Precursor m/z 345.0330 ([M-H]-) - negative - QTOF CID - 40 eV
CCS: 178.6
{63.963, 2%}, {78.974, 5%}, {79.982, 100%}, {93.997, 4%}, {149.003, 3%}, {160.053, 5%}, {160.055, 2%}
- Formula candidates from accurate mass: C11H14N4O5S2 (-0.8 ppm), C12H15N2O6PS (+4.1 ppm), C9H9Cl2FN10 (+8.7 ppm), C10H15N6O2PS2 (-9.5 ppm); 137 CHNOPSFCl formulas within 10 ppm
- Elemental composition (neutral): C11H14N4O5S2
- Identify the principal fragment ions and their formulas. 160.053 C8H6N3O-, 79.982 H2NO2S-, 78.974 HNO2S-
- Proposed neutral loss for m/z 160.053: C3H7NO4S2
- Identify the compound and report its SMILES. CS(=O)(=O)c1nc(C(=O)NCCS(N)(=O)=O)c2ccccn12
